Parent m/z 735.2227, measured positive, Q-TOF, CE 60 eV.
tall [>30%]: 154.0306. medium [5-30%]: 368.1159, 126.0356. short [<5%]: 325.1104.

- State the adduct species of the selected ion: [2M+H]+
- Write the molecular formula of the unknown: C18H14FN5O3
- Annotate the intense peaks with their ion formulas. 368.1159 C18H15FN5O3+
